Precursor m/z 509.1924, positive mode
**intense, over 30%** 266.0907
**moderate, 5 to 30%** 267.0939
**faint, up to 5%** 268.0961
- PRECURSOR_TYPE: [2M+Na]+
- Based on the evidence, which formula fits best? C13H13N3O2
- Instrument: Bruker timsTOF Pro 2
- CE: 20/40/60 eV combined
- CCS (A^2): 227.0
